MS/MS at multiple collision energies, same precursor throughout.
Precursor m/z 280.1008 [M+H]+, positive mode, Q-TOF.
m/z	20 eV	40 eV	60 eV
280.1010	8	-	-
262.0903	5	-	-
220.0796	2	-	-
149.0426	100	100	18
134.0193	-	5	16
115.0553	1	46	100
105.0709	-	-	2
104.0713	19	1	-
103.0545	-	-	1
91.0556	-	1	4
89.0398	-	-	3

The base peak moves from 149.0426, C9H9S+, at the lowest energy to 115.0553, C9H7+, at the highest.
{"fragments": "149.0426 C9H9S+, 134.0193 C8H6S+, 115.0553 C9H7+, 104.0713 C4H10NO2+", "formula": "C14H17NO3S", "smiles": "CN(CCC(=O)O)C(=O)C1SCCc2ccccc21"}
